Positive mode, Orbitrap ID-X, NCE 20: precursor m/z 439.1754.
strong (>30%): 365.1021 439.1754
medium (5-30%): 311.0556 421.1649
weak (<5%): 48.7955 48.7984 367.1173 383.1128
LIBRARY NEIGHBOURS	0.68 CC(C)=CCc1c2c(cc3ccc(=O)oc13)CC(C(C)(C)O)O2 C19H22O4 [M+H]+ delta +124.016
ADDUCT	[M+H]+
NEUTRAL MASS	438.1679
FORMULA	C25H26O7
CLASS	Flavones
GROUPS	phenol; alcohol; benzene ring; prenyl
SMILES	C=C(C)C(O)Cc1c(O)cc(O)c2c(=O)c(CC=C(C)C)c(-c3ccc(O)cc3O)oc12
